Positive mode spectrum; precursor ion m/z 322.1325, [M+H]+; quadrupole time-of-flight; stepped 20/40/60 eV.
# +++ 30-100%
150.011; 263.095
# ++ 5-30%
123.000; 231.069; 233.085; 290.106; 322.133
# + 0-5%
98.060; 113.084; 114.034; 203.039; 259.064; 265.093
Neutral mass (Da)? 321.1244
PRECURSOR_FORMULA: C16H21ClN3O2+
Major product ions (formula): 263.095 C14H16ClN2O+, 150.011 C8H5ClN+, 123.000 C7H4Cl+
What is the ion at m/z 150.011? C8H5ClN+
Seeing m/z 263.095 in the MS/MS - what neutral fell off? C2H5NO
Assigned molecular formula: C16H20ClN3O2
Sum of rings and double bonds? 8
Substructure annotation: amide, methoxy, tertiary amine, nitrile, benzene ring, pyrrolidine, aryl chloride
Output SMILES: COCC1(C(=O)NC)CCCN1Cc1ccc(Cl)cc1C#N
